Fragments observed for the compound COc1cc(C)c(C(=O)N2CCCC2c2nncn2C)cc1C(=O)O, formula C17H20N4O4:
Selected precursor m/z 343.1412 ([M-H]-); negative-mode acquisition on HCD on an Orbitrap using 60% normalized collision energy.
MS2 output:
55.0297; 100 / 68.0249; 18 [C2H2N3-] / 94.0406; 17 [C4H4N3-] / 135.0672; 81 [C6H7N4-] / 137.0828; 43 [C6H9N4-] / 149.0463; 22 [C6H5N4O-] / 177.0776; 16 [C8H9N4O-] / 242.0930; 16 [C13H12N3O2-]
